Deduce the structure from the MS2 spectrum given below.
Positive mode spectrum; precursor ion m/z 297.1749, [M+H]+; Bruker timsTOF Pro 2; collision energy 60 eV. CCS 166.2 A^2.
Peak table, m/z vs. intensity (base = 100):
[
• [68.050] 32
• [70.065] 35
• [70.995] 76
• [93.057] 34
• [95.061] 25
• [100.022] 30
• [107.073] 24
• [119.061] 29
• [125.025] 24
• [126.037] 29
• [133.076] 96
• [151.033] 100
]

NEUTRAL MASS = 296.1671
FORMULA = C14H24N4OS
SMILES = CC(C)CN(CC(N)=O)Cc1csc(N(C)C2CC2)n1
